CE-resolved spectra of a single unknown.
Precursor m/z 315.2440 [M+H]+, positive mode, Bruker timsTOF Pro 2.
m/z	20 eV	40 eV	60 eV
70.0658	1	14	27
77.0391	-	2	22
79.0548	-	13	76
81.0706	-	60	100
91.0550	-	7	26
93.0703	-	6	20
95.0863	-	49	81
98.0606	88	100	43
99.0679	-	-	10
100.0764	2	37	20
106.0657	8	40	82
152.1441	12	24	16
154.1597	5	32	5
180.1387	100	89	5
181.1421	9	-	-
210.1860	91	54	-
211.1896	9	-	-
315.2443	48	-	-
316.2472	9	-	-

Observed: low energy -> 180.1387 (C11H18NO+) base peak; high energy -> 81.0706 (C6H9+) base peak.
1. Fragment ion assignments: 210.1860 C13H24NO+; 180.1387 C11H18NO+; 154.1597 C10H20N+; 152.1441 C10H18N+; 106.0657 C7H8N+; 100.0764 C5H10NO+; 98.0606 C5H8NO+; 95.0863 C7H11+
2. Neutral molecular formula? C20H30N2O
3. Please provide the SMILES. CC(C(=O)N1CCCC1CC1CCCC1)C(N)c1ccccc1
